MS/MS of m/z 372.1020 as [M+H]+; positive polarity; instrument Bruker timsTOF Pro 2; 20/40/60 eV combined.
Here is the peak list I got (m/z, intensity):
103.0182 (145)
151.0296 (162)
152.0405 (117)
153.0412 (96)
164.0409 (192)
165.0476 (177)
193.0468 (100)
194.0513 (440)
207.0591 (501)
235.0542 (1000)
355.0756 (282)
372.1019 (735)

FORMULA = C18H17N3O4S
SMILES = c1cc(OCC(=O)Nc2nc(-c3cc(C)oc3C)cs2)ccc1C(N)=O
